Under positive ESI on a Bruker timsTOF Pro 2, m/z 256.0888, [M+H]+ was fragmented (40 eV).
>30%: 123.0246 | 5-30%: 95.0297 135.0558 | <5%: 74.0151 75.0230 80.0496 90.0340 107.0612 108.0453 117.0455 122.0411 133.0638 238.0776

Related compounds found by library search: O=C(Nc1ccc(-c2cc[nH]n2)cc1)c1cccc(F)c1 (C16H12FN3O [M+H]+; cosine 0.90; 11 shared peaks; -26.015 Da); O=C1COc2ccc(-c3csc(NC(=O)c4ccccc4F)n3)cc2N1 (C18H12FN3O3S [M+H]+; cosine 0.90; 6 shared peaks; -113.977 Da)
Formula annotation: C14H10FN3O
Exercise: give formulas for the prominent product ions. 123.0246 C7H4FO+; 95.0297 C6H4F+; 75.0230 C6H3+
Identify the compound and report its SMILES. O=C(Nc1ccc2cn[nH]c2c1)c1ccccc1F
